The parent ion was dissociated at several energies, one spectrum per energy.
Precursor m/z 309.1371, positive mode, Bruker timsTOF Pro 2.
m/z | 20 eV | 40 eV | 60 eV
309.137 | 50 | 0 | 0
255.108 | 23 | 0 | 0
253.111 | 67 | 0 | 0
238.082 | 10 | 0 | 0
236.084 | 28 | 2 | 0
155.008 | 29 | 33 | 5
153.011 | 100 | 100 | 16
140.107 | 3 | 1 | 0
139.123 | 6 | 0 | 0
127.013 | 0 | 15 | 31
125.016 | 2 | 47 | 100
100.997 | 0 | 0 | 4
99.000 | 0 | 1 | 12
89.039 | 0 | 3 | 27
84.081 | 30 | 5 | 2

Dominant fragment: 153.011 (C8H6ClO+) at low energy, 125.016 (C7H6Cl+) at high energy.
Q: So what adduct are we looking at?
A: [M+H]+
Q: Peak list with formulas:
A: 253.111 C13H18ClN2O+; 236.084 C13H15ClNO+; 153.011 C8H6ClO+; 125.016 C7H6Cl+; 89.039 C7H5+; 84.081 C5H10N+
Q: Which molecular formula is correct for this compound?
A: C16H21ClN2O2
Q: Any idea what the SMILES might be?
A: CCC(=O)NC1CCCN(C(=O)c2cccc(Cl)c2C)C1
